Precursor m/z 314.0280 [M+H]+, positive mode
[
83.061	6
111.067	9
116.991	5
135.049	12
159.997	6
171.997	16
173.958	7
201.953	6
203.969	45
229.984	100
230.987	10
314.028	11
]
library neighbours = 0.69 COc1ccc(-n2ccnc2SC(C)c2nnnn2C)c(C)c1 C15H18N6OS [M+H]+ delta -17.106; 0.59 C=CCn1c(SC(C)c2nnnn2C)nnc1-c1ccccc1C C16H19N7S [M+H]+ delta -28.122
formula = C11H9ClFN5OS
fragments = 229.984 C9H6ClFNOS+, 203.969 C7H4ClFNOS+, 201.953 C7H2ClFNOS+, 173.958 C6H2ClFNS+
groups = thioether; benzene ring; aryl fluoride; aryl chloride
smiles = CC(Sc1nc2cc(F)cc(Cl)c2o1)c1nnnn1C
name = 7-chloro-5-fluoro-2-{[1-(1-methyl-1H-1,2,3,4-tetrazol-5-yl)ethyl]sulfanyl}-1,3-benzoxazole
instrument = Bruker timsTOF Pro 2
collision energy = stepped 20/40/60 eV
ccs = 166.2
